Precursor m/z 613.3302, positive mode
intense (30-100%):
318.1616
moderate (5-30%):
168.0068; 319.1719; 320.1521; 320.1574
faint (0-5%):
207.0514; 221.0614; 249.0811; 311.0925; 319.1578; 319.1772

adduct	[2M+Na]+
formula	C15H25N3OS
instrument	Bruker timsTOF Pro 2
collision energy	60 eV
ccs	251.0
